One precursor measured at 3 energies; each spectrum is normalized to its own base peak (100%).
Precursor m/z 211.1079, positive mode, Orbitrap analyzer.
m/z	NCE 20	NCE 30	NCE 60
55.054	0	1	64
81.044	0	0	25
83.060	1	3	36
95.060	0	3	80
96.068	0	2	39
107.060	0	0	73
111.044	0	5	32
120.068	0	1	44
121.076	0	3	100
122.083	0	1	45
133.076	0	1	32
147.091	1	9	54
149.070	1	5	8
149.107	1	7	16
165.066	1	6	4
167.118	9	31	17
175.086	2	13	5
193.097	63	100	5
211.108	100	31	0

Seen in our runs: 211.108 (C10H15N2O3+) tops the low-energy scan, 121.076 (C7H9N2+) tops the high-energy scan.
Q: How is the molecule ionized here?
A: [M+H]+
Q: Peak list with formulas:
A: 193.097 C10H13N2O2+, 175.086 C10H11N2O+, 167.118 C9H15N2O+, 149.107 C9H13N2+, 147.091 C9H11N2+, 133.076 C8H9N2+, 122.083 C7H10N2+, 121.076 C7H9N2+
Q: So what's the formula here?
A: C10H14N2O3
Q: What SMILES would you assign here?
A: Cn1ccnc1C1OCCCC1C(=O)O
